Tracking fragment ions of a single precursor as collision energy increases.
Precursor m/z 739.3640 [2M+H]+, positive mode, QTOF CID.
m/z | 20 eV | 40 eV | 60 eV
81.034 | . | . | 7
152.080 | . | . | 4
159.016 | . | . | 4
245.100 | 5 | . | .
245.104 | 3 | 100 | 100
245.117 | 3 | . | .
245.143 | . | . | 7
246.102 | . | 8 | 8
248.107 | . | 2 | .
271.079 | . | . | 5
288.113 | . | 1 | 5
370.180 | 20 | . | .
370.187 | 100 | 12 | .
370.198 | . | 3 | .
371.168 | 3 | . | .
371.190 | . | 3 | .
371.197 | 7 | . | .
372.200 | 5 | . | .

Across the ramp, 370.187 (C19H24N5O3+) is the base peak at the low end and 245.104 (C12H13N4O2+) at the high end.
FORMULA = C19H23N5O3
SMILES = CC1CCCC1NC(=O)N1CCN(c2oc(-c3ccco3)nc2C#N)CC1
